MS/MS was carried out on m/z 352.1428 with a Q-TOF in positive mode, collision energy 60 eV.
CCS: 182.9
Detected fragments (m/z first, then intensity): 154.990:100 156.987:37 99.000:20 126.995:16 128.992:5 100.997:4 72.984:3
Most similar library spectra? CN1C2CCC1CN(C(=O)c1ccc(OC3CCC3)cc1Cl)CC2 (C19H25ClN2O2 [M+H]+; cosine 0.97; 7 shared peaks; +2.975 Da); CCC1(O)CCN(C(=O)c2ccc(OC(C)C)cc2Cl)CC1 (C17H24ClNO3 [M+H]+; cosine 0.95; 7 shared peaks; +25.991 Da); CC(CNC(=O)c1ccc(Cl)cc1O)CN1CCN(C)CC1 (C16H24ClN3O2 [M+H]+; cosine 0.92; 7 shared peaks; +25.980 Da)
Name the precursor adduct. [M+H]+
Top-ranked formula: C17H22ClN3O3
Which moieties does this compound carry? amide, urea, benzene ring, aryl chloride
Elucidated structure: NC(=O)N1CCCN(C(=O)c2ccc(OC3CCC3)cc2Cl)CC1
Name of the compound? 4-(2-chloro-4-cyclobutoxybenzoyl)-1,4-diazepane-1-carboxamide
